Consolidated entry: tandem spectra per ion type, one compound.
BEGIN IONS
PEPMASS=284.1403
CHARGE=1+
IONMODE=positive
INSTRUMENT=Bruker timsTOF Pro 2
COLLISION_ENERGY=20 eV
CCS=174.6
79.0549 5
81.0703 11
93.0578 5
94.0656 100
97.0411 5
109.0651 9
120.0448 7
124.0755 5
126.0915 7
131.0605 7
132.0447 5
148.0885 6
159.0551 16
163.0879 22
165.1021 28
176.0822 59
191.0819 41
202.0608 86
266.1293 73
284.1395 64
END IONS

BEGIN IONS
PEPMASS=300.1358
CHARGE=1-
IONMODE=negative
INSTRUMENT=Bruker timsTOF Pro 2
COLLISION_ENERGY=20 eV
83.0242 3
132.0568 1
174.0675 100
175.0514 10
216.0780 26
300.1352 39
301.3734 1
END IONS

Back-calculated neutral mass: 301.1436 from 284.1403 as [M+H-H2O]+; 301.1431 from 300.1358 as [M-H]-.
FORMULA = C16H19N3O3
FRAGMENTS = from the [M-H]- precursor, 216.0780 C11H10N3O2-, 175.0514 C9H7N2O2-, 174.0675 C9H8N3O-
SMILES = O=C(Cc1noc(CC2(O)CCCC2)n1)Nc1ccccc1
